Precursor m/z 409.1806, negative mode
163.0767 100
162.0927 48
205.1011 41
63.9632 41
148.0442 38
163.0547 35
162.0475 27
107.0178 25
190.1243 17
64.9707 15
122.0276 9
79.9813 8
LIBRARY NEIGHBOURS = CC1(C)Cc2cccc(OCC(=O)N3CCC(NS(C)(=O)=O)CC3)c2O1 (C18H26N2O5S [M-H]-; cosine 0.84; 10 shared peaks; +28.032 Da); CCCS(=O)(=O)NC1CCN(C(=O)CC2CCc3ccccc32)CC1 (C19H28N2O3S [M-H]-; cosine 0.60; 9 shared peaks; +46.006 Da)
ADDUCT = [M-H]-
NEUTRAL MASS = 410.1875
FORMULA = C20H30N2O5S
FRAGMENTS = 205.1011 C8H17N2O2S-; 163.0767 C10H11O2-; 162.0927 C10H12NO-
RDBE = 7
SMILES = CCCS(=O)(=O)NC1CCN(C(=O)COc2cccc3c2OC(C)(C)C3)CC1
INSTRUMENT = Bruker timsTOF Pro 2
COLLISION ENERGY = 60 eV
CCS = 199.9
